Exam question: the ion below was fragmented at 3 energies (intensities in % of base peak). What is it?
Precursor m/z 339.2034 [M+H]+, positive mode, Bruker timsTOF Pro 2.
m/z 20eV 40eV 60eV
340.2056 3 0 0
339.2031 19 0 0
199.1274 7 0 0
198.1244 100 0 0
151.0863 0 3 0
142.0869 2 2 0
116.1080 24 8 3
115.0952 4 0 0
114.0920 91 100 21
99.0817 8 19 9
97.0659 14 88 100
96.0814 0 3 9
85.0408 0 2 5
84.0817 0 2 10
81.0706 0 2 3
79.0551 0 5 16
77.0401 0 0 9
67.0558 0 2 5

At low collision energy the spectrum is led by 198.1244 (C9H16N3O2+); at high energy, 97.0659 (C6H9O+) takes over.
- Assign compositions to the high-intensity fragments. 198.1244 C9H16N3O2+; 116.1080 C6H14NO+; 114.0920 C6H12NO+; 99.0817 C6H11O+; 97.0659 C6H9O+; 79.0551 C6H7+
- Formula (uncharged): C16H26N4O4
- Propose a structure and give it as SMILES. Cc1noc(C(NC(=O)NC(C)C2CCCO2)C2CCOCC2)n1
